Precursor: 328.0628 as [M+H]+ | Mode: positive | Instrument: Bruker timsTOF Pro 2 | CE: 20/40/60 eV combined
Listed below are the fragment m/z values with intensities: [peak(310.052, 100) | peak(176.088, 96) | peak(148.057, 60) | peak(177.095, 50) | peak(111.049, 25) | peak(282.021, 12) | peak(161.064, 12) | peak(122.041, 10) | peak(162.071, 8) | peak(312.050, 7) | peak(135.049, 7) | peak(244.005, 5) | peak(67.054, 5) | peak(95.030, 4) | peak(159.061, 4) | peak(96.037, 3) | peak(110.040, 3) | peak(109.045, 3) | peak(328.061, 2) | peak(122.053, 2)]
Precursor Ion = C12H14F4NO3S+
Neutral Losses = H2O (water) to 310.052
Formula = C12H13F4NO3S
Groups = alcohol; aniline nitrogen; benzene ring; trifluoromethyl; aryl fluoride
Smiles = c1cc(NCC2(O)CCC2)c(S(=O)(=O)C(F)(F)F)cc1F
